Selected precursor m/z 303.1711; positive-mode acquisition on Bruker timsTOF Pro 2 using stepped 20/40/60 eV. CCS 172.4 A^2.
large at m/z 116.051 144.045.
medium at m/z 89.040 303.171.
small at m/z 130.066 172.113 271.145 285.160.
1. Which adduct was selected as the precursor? [M+H]+
2. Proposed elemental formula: C17H22N2O3
3. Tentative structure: COCC1CN(C(=O)c2ccc3[nH]ccc3c2)CC(C)(C)O1
